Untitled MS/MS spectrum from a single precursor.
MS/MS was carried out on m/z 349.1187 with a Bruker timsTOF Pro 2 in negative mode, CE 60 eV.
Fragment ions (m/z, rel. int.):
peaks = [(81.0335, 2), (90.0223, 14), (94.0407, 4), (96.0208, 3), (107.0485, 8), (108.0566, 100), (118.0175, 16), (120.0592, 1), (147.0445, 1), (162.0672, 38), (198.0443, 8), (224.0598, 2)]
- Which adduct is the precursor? [M-H]-
- Molecular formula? C15H19ClN6O2
- Propose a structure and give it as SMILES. CN(C)C(=O)c1cnc(NCC2CCC(c3ncn[nH]3)O2)c(Cl)c1
- Substance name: 5-chloro-N,N-dimethyl-6-({[(2R,5S)-5-(1H-1,2,4-triazol-5-yl)oxolan-2-yl]methyl}amino)pyridine-3-carboxamide
